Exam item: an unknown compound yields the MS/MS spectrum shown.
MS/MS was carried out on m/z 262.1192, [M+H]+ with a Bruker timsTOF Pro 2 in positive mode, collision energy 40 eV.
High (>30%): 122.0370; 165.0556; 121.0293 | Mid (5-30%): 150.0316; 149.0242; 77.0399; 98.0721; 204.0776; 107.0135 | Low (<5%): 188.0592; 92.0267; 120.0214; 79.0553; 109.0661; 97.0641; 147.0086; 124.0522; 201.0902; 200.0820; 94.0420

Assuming [M+H]+, what neutral mass results? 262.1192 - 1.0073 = 261.1119 Da.
15 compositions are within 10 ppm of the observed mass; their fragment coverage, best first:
C13H15N3O3 +2.2 ppm, 83%
C7H16N7O2P +6.2 ppm, 51%
C10H16FN3O4 -2.1 ppm, 46%
C11H17F2N3S +3.1 ppm, 46%
Final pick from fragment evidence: C13H15N3O3, at +2.2 ppm, RDBE 8.
Reading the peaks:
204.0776 C10H10N3O2+, loss of C3H6O
165.0556 C9H9O3+, loss of C4H7N3
149.0242 C8H5O3+, loss of C5H11N3
122.0370 C5H4N3O+, loss of C8H12O2
121.0293 C7H5O2+, loss of C6H11N3O
98.0721 C4H8N3+, loss of C9H8O3
77.0399 C6H5+, loss of C7H11N3O3; phenyl
Parts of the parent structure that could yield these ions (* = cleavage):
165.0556 *C(=O)c1cccc(OC)c1OC
122.0370 *C(=O)Nc1cnn(C)c1
98.0721 *Nc1cnn(C)c1
Hence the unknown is COc1cccc(C(=O)Nc2cnn(C)c2)c1OC, corresponding to C13H15N3O3.
